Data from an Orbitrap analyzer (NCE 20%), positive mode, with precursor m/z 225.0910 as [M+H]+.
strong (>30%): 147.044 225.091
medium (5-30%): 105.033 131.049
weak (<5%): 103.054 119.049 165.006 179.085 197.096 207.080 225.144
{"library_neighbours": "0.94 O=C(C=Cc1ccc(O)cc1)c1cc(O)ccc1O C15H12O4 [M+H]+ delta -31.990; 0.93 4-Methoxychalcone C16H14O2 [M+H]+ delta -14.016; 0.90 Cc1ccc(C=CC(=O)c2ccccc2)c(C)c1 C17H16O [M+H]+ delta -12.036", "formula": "C15H12O2", "precursor_ion": "C15H13O2+", "fragments": "207.080 C15H11O+; 197.096 C14H13O+; 147.044 C9H7O2+; 131.049 C9H7O+; 105.033 C7H5O+", "diagnostic_ions": "147.044 = coumaroyl acylium, 105.033 = benzoyl", "groups": "ketone, phenol, benzene ring", "name": "4-Hydroxychalcone", "smiles": "O=C(C=Cc1ccc(O)cc1)c1ccccc1"}
